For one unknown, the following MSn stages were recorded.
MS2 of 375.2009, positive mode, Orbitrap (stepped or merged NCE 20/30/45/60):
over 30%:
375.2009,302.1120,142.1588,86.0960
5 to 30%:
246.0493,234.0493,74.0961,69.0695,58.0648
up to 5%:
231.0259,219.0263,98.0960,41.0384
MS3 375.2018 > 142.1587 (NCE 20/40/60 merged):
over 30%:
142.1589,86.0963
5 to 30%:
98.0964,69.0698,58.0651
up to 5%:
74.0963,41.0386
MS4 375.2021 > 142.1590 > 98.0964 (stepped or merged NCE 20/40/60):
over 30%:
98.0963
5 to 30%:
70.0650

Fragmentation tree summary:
C20H28FN4S+ -(C11H8FN3S)-> C9H20N+ -(C3H8)-> C6H12N+
Adduct	[M+H]+
Formula	C20H27FN4S
Smiles	CCN(CC)CCCC(C)Nc1c(C#N)c(SC)nc2ccc(F)cc12
Name	4-))4-(Diethylamino)-1-methylbutyl(amino-6-fluoro-2-(methylsulfanyl)-3-quinolinecarbonitrile
